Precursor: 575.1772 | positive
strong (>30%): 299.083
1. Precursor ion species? [2M+Na]+
2. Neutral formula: C14H16N2O2S
3. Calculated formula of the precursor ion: C28H32N4NaO4S2+
4. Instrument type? Bruker timsTOF Pro 2
5. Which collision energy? 20/40/60 eV combined
6. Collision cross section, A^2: 219.3
